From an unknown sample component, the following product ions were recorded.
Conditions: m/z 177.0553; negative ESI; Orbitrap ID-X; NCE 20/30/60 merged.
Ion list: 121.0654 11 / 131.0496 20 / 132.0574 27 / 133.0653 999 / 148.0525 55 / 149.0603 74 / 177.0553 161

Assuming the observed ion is [M-H]-, M is 177.0553 + 1.0073 = 178.0626 Da.
Candidate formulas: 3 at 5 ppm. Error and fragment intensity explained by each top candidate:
C8H12F2S -1.1 ppm, 0%
C10H10O3 -2.3 ppm, 100%
C5H11ClN4O +2.5 ppm, 0%
m/z 133.0653 fits C10H10O3 (as C9H9O-) and rules out C8H12F2S.
Taking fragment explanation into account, C10H10O3 ranks highest (-2.3 ppm; RDBE 6).
Peak-by-peak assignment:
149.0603 C9H9O2-, loss of carbon monoxide (CO)
148.0525 C9H8O2-, loss of CHO
133.0653 C9H9O-, loss of carbon dioxide (CO2)
Which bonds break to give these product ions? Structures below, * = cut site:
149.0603 *C(=O)C1Cc2cccc(*)c2O1
148.0525 *C(=O)C1Cc2cccc(*)c2O1
133.0653 *C1Cc2cccc(C)c2O1
Here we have 7-Methyl-2,3-dihydrobenzofuran-2-carboxylic acid, C10H10O3, whose SMILES is Cc1cccc2c1OC(C(=O)O)C2.
